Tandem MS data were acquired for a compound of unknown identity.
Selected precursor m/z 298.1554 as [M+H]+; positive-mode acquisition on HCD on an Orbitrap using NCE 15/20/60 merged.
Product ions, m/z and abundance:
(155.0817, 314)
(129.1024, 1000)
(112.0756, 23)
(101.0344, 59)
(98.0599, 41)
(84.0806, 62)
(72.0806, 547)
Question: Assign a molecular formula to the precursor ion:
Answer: C17H20N3O2+
Question: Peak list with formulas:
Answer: 155.0817 C7H11N2O2+; 129.1024 C6H13N2O+; 101.0344 C3H5N2O2+; 98.0599 C5H8NO+; 84.0806 C5H10N+; 72.0806 C4H10N+
Question: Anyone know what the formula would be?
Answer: C17H19N3O2
Question: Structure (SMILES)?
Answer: O=C(NCC(=O)N1CCCC1)Nc1ccc2ccccc2c1
